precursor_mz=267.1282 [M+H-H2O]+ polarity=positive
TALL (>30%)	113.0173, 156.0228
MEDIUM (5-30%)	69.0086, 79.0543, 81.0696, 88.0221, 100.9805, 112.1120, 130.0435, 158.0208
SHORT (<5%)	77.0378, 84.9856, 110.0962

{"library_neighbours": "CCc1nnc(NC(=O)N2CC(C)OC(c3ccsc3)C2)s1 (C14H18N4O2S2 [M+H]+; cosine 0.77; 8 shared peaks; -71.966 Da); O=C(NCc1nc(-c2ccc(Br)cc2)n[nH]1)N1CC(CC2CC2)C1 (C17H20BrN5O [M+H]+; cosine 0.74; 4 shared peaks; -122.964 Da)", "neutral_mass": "284.1307", "formula": "C12H20N4O2S", "fragments": "156.0228 C5H6N3OS+, 130.0435 C4H8N3S+, 113.0173 C4H5N2S+, 112.1120 C7H14N+, 84.9856 C2HN2S+, 81.0696 C6H9+, 79.0543 C6H7+, 69.0086 C2HN2O+", "name": "3-(5-ethyl-1,3,4-thiadiazol-2-yl)-1-[(1-hydroxycyclopentyl)methyl]-1-methylurea", "smiles": "CCc1nnc(NC(=O)N(C)CC2(O)CCCC2)s1", "instrument": "Bruker timsTOF Pro 2", "collision_energy": "40 eV", "ccs": "159.2"}
